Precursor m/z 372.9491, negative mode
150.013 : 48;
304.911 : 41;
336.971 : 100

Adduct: [M+Cl]-
Formula: C13H8Cl2N4OS
Precursor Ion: C13H8Cl3N4OS-
Groups: urea, benzene ring, aryl chloride
Name: BTdCPU
Smiles: O=C(Nc1ccc(Cl)c(Cl)c1)Nc1ccc2nnsc2c1
Instrument: Orbitrap ID-X
Collision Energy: 15% (normalized)
